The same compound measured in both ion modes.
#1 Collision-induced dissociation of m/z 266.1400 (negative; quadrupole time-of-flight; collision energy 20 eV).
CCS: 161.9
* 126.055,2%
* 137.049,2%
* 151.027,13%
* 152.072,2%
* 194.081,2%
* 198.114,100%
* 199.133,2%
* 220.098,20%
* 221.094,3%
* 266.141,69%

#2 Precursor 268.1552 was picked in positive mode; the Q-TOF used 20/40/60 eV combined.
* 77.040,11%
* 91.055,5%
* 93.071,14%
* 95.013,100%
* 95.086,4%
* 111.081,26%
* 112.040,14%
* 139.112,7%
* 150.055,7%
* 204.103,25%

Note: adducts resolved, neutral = 267.1473 from 266.1400 as [M-H]-; 267.1479 from 268.1552 as [M+H]+.
formula	C14H21NO4
fragments	from the [M-H]- precursor, 220.098 C12H14NO3-; 198.114 C10H16NO3-; 151.027 C7H5NO3-
smiles	CCOC1CC(O)(CNC(=O)c2ccco2)C1(C)C
